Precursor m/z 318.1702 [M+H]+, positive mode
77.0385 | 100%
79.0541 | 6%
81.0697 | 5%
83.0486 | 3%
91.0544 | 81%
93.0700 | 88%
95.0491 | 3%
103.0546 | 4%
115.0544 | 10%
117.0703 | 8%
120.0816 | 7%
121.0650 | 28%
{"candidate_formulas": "C18H23NO4 (+0.7 ppm), C11H23N7O2S (-1.5 ppm), C16H28FNS2 (-5.7 ppm), C9H22F3N7S (+6.2 ppm), C12H25F2NO6 (-6.5 ppm); 27 CHNOPSFCl formulas within 10 ppm", "formula": "C18H23NO4", "precursor_ion": "C18H24NO4+", "fragments": "121.0650 C8H9O+; 120.0816 C8H10N+; 117.0703 C9H9+; 115.0544 C9H7+; 93.0700 C7H9+; 91.0544 C7H7+; 79.0541 C6H7+; 77.0385 C6H5+", "diagnostic_ions": "91.0544 = benzyl/tropylium; 77.0385 = phenyl", "rdbe": "8", "smiles": "Cc1ccccc1C(CC(=O)O)NC(=O)C1CC12CCOCC2", "name": "3-(2-methylphenyl)-3-({6-oxaspiro[2.5]octan-1-yl}formamido)propanoic acid", "instrument": "Bruker timsTOF Pro 2", "collision_energy": "60 eV", "ccs": "176.3"}
